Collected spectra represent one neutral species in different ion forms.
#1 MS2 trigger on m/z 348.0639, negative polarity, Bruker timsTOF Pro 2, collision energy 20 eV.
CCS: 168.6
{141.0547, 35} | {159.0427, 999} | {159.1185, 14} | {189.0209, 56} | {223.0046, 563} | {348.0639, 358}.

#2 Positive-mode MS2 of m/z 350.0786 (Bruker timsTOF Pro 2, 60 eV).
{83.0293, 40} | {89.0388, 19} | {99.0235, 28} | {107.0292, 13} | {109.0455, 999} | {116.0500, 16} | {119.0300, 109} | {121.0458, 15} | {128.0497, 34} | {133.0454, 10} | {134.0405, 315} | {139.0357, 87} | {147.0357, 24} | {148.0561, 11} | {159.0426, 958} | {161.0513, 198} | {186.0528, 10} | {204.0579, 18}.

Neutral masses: 349.0712 from 348.0639 as [M-H]-; 349.0713 from 350.0786 as [M+H]+.
FORMULA	C13H14F3N3O3S
FRAGMENTS	from the [M+H]+ precursor, 159.0426 C8H6F3+, 139.0357 C8H5F2+
SMILES	CCCn1c(O)nnc1S(=O)(=O)Cc1ccccc1C(F)(F)F
NAME	4-propyl-5-{[2-(trifluoromethyl)phenyl]methanesulfonyl}-4H-1,2,4-triazol-3-ol
